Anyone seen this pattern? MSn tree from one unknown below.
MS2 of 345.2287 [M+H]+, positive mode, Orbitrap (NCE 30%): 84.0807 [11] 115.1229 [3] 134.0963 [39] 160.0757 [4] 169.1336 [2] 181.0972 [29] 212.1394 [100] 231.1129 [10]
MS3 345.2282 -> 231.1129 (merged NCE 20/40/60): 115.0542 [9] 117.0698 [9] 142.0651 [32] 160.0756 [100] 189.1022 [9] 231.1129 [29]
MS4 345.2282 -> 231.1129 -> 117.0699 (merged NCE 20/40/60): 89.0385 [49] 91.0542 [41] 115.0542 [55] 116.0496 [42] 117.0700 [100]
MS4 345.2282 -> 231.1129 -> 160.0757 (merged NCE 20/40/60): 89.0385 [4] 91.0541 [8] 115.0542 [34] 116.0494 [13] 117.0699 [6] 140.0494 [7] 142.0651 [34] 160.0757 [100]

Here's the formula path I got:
C19H29N4O2+ -(C6H14N2)-> C13H15N2O2+ -(C4H6N2O2)-> C9H9+
C19H29N4O2+ -(C6H14N2)-> C13H15N2O2+ -(C3H5NO)-> C10H10NO+
What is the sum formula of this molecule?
C19H28N4O2
In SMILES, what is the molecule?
CNC1CCCN(C(=O)CCNC(=O)N2CCc3ccccc3C2)C1
